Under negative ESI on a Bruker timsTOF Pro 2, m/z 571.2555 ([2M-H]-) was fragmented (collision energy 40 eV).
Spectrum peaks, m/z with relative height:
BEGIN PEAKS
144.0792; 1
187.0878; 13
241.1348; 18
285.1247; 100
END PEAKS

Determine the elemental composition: C16H18N2O3
Write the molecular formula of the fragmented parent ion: C32H35N4O6-
Groups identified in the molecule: carboxylic acid; amide; benzene ring; indole; pyrrolidine
SMILES: CCn1cc(C(=O)N2CCC(C(=O)O)C2)c2ccccc21
